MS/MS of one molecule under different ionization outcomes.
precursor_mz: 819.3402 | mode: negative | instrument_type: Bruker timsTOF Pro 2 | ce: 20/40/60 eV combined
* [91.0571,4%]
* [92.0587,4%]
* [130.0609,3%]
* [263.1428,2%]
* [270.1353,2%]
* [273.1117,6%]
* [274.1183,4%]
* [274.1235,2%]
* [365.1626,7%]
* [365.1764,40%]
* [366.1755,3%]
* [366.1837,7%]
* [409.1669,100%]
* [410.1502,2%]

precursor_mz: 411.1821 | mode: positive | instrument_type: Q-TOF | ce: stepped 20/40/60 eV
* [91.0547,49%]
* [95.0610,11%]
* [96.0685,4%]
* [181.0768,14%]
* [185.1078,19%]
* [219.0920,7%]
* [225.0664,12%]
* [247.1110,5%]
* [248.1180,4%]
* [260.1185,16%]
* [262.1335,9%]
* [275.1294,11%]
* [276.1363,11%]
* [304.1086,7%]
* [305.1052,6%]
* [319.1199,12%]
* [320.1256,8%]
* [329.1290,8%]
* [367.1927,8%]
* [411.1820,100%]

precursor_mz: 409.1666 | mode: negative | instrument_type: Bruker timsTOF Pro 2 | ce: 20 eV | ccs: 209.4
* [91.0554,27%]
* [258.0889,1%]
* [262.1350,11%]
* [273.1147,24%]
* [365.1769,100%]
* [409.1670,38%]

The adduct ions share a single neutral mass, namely 410.1737 from 819.3402 as [2M-H]-; 410.1748 from 411.1821 as [M+H]+; 410.1739 from 409.1666 as [M-H]-.
Q: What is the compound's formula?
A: C25H22N4O2
Q: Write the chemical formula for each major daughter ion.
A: from the [M-H]- precursor, 365.1769 C24H21N4-, 273.1147 C17H13N4-, 262.1350 C17H16N3-, 91.0554 C7H7-
Q: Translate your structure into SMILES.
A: Cn1cnc(C=C2CN(Cc3ccccc3)Cc3c2nc2ccccc2c3C(=O)O)c1
